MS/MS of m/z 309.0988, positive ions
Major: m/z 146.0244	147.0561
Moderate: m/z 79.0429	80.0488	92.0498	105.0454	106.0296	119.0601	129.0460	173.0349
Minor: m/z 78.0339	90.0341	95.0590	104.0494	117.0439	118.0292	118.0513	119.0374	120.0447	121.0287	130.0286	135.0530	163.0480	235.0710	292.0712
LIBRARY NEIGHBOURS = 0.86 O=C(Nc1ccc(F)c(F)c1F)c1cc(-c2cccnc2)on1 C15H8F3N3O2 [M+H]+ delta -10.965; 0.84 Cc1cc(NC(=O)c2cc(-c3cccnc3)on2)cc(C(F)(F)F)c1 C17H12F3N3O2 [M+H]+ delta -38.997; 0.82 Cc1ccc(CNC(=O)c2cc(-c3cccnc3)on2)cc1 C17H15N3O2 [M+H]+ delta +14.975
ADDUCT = [M+H]+
NEUTRAL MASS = 308.0909
FORMULA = C16H12N4O3
SMILES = NC(=O)c1ccc(NC(=O)c2cc(-c3cccnc3)on2)cc1
INSTRUMENT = Bruker timsTOF Pro 2
COLLISION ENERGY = 40 eV
